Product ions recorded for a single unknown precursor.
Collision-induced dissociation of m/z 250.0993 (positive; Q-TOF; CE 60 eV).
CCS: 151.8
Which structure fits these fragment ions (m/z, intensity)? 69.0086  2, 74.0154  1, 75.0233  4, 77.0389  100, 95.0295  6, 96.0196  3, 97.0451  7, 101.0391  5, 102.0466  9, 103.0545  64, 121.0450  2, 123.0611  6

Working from [M+H]+: M = 250.0993 - 1.0073 = 249.0920 Da.
10 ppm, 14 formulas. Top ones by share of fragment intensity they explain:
C12H12FN3O2 +2.7 ppm, 100%
C7H13ClFN7 +6.1 ppm, 93%
C12H15N3OS -6.3 ppm, 91%
m/z 123.0611 -> C8H8F+ (from C12H12FN3O2); no match within C7H13ClFN7.
Since C12H12FN3O2 explains more fragment intensity than any rival, it was chosen (+2.7 ppm, RDBE 8).
Assign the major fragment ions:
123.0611 C8H8F+, loss of C4H5N3O2
103.0545 C8H7+, loss of C4H6FN3O2
101.0391 C8H5+, loss of C4H8FN3O2
97.0451 C6H6F+, loss of C6H7N3O2
95.0295 C6H4F+, loss of C6H9N3O2
77.0389 C6H5+, loss of C6H8FN3O2; phenyl
75.0233 C6H3+, loss of C6H10FN3O2
Confirmed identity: methyl 1-[2-(2-fluorophenyl)ethyl]-1H-1,2,4-triazole-3-carboxylate, C12H12FN3O2, COC(=O)c1ncn(CCc2ccccc2F)n1
